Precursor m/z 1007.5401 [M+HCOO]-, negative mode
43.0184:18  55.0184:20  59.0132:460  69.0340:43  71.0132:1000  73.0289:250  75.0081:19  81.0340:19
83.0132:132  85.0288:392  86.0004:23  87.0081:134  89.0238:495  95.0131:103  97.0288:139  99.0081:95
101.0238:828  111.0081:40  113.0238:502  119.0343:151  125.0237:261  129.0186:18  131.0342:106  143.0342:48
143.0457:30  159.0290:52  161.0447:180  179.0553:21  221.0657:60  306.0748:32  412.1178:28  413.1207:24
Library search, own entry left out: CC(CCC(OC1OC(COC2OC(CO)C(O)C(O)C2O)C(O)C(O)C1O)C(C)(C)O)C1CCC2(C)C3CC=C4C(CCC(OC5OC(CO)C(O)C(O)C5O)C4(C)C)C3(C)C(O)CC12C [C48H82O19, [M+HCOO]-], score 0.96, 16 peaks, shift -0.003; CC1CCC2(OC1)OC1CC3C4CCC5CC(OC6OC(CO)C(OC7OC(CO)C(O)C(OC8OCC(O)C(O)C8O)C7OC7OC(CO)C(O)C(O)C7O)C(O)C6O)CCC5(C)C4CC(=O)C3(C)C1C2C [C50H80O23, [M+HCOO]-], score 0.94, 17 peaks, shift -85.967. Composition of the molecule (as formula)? C48H82O19. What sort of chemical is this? Lipids and lipid-like molecules > Steroids and steroid derivatives. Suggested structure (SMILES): CC(CCC(OC1OC(COC2OC(CO)C(O)C(O)C2O)C(O)C(O)C1OC1OC(CO)C(O)C(O)C1O)C(C)(C)O)C1CCC2(C)C3CC=C4C(CCC(O)C4(C)C)C3(C)C(O)CC12C. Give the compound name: Mogroside III A1. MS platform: Orbitrap ID-X. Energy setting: merged NCE 15/20/60.
